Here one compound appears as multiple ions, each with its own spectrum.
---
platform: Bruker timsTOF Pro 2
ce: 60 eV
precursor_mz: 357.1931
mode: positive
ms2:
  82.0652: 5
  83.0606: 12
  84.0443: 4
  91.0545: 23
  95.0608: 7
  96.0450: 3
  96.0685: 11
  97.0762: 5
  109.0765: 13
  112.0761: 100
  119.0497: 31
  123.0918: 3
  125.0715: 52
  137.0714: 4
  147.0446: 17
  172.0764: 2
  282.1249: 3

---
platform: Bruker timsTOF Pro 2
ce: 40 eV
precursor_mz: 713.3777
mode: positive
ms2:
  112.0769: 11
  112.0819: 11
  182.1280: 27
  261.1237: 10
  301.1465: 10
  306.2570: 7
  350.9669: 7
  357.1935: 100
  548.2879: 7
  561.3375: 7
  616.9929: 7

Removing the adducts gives 356.1858 from 357.1931 as [M+H]+; 356.1852 from 713.3777 as [2M+H]+.
{"formula": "C19H24N4O3", "fragments": "from the [2M+H]+ precursor, 357.1935 C19H25N4O3+, 301.1465 C19H17N4+, 261.1237 C14H17N2O3+, 182.1280 C9H16N3O+, 112.0769 C6H10NO+", "smiles": "CN1CCOC(CNC(=O)c2ccc3c(c2)COC3)C1c1cncn1C"}
